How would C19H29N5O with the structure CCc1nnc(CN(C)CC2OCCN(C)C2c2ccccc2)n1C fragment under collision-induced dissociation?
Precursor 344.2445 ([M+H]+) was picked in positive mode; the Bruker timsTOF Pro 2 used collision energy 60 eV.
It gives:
Product m/z|int|ion
70.065|89|C4H8N+
86.061|56|C4H8NO+
91.055|334|C7H7+
96.057|20|C4H6N3+
99.068|26|
103.055|22|C8H7+
115.055|376|C9H7+
117.071|999|C9H9+
118.066|645|C8H8N+
124.088|758|C6H10N3+
126.103|21|C6H12N3+
134.097|196|C9H12N+
144.082|65|C10H10N+
146.098|567|C10H12N+
158.099|53|C11H12N+
160.112|53|C11H14N+
